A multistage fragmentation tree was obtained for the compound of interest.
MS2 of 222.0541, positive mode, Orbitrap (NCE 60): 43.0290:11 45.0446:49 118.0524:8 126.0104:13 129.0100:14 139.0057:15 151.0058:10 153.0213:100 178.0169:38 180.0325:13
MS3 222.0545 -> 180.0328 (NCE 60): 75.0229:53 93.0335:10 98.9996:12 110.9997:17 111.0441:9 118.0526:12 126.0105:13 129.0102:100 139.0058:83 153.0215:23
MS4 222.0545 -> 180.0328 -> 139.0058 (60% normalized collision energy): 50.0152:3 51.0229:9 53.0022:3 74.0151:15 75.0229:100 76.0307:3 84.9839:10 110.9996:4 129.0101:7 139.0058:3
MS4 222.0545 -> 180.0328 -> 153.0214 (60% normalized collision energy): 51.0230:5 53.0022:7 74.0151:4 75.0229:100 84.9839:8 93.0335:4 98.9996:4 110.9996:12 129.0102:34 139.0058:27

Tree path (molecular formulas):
C9H9ClN5+ -(CH2N2)-> C8H7ClN3+ -(C2H3N)-> C6H4ClN2+
C9H9ClN5+ -(CH2N2)-> C8H7ClN3+ -(CHN)-> C7H6ClN2+
Adduct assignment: [M+H]+. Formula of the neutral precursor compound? C9H8ClN5. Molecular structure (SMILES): Nc1ncnc(Nc2ccc(Cl)cc2)n1. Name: Chlorazanil.
